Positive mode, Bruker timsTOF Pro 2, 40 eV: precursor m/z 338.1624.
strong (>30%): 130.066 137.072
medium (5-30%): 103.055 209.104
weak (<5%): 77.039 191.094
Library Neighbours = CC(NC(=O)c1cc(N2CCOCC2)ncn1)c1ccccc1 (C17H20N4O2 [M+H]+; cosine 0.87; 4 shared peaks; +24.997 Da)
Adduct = [M+H]+
Formula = C18H19N5O2
Fragments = 209.104 C9H13N4O2+; 191.094 C9H11N4O+; 130.066 C9H8N+; 103.055 C8H7+
Groups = amide, nitrile, benzene ring, morpholine, pyrimidine
Smiles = N(C(=O)c1cc(N2CCOCC2)ncn1)C(C)c1ccc(C#N)cc1
